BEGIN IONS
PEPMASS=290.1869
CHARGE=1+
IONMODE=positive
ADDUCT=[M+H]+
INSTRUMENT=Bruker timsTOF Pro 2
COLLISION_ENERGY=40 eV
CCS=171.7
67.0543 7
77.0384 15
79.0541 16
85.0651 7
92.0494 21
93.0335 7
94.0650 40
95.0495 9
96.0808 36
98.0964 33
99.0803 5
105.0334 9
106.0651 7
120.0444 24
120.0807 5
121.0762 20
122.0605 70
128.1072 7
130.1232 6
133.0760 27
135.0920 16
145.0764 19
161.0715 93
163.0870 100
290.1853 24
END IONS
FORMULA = C16H23N3O2
SMILES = COC1CCCN(C(=O)c2cnc(C)nc2C2CC2)CC1
NAME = 1-(4-cyclopropyl-2-methylpyrimidine-5-carbonyl)-4-methoxyazepane
